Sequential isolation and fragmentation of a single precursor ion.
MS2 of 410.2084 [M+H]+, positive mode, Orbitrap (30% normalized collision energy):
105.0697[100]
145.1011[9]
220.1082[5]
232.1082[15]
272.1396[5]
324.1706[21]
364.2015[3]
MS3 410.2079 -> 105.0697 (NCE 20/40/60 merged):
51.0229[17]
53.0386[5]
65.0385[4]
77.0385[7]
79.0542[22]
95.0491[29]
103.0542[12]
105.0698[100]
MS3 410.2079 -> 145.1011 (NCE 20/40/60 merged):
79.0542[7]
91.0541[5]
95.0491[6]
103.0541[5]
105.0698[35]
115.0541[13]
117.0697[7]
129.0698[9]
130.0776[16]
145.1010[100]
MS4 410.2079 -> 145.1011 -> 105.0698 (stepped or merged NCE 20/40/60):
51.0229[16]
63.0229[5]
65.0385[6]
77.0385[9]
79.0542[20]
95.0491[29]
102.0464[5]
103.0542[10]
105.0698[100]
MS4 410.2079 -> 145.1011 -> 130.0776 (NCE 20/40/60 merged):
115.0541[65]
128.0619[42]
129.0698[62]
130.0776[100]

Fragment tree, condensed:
C23H28N3O4+ -(C15H19N3O4)-> C8H9+
C23H28N3O4+ -(C12H15N3O4)-> C11H13+ -(C3H4)-> C8H9+
C23H28N3O4+ -(C12H15N3O4)-> C11H13+ -(CH3)-> C10H10+
What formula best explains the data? C23H27N3O4
Any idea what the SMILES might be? Cc1ccc(Cn2nc(CCCc3ccc(OC(C)(C)C(=O)O)cc3)[nH]c2=O)cc1
